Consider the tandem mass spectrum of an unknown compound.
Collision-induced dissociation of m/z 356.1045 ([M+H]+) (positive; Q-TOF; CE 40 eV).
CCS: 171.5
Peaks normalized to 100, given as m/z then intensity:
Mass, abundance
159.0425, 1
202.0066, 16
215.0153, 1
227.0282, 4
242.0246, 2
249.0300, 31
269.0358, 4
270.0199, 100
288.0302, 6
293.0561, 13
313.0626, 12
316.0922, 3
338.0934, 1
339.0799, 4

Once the [M+H]+ adduct is accounted for, M = 356.1045 - 1.0073 = 355.0972 Da.
99 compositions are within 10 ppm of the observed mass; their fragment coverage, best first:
C9H16F2N7O4P +0.8 ppm, 97%
C16H16F3N3OS +1.7 ppm, 97%
C10H16ClF2N7O3 +0.3 ppm, 95%
Fragment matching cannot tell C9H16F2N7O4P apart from C16H16F3N3OS; the correct formula is C16H16F3N3OS (+1.7 ppm, RDBE 9).
Key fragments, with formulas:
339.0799 C16H14F3N2OS+, loss of ammonia (H3N)
316.0922 C16H15FN3OS+, loss of F2H2
313.0626 C14H12F3N2OS+, loss of C2H5N
293.0561 C14H11F2N2OS+, loss of C2H6FN
288.0302 C15H8F2NOS+, loss of CH9FN2
270.0199 C12H7F3NOS+, loss of C4H10N2
269.0358 C12H8F3N2S+, loss of C4H9NO
227.0282 C12H7N2OS+, loss of C4H10F3N
Q: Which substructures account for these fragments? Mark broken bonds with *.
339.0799 *CCN(CC*)C(=O)c1csc(Cc2cccc(C(F)(F)F)c2)n1
270.0199 *C(=O)c1csc(Cc2cccc(C(F)(F)F)c2)n1
ID: O=C(c1csc(Cc2cccc(C(F)(F)F)c2)n1)N1CCNCC1  FORMULA: C16H16F3N3OS
